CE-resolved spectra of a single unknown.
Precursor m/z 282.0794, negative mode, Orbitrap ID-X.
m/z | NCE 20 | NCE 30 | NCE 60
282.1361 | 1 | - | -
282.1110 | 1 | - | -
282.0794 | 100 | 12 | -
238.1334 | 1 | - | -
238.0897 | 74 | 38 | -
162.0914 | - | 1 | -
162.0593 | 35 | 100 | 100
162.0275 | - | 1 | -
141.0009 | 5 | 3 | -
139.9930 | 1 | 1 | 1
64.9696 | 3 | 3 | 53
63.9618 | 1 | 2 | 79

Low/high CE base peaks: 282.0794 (C13H16NO4S-) / 162.0593 (C6H12NO2S-).
adduct	[M-H]-
fragments	238.0897 C12H16NO2S-; 162.0593 C6H12NO2S-; 64.9696 HO2S-; 63.9618 O2S-
formula	C13H17NO4S
smiles	c1c(C(=O)O)cccc1S(=O)(=O)N1CCCCCC1
